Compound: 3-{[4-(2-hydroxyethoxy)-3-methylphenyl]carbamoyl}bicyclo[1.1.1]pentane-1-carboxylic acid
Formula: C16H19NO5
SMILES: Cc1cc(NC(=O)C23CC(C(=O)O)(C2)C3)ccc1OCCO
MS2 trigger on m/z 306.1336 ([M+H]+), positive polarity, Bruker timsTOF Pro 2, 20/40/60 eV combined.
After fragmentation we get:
95.050 / 217; 122.061 / 1000; 166.087 / 152; 168.103 / 108; 183.069 / 110; 198.092 / 153; 216.102 / 159; 226.087 / 132; 242.082 / 113; 243.089 / 127; 244.097 / 162; 246.077 / 99; 260.129 / 320; 270.113 / 155; 288.124 / 417; 306.134 / 462
